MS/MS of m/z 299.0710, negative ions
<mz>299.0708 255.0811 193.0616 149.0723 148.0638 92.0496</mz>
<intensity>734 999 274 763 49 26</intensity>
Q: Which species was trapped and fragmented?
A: [M-H]-
Q: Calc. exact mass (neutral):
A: 300.0780
Q: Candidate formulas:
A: C8H12F4N6S (+0.8 ppm), C12H16N2O5S (+0.9 ppm), C17H13FO4 (-5.0 ppm), C10H10F6N4 (-9.0 ppm); 59 CHNOPSFCl formulas within 10 ppm
Q: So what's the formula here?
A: C12H16N2O5S
Q: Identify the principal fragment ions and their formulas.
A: 255.0811 C11H15N2O3S-; 193.0616 C9H9N2O3-; 149.0723 C8H9N2O-; 148.0638 C8H8N2O-
Q: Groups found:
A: carboxylic acid, amide, aniline nitrogen, sulfonamide, benzene ring
Q: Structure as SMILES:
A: CCCS(=O)(=O)Nc1ccccc1C(=O)NCC(=O)O
Q: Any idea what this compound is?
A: 2-{[2-(propane-1-sulfonamido)phenyl]formamido}acetic acid
Q: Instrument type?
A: Bruker timsTOF Pro 2
Q: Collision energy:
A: 20 eV
Q: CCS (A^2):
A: 173.9
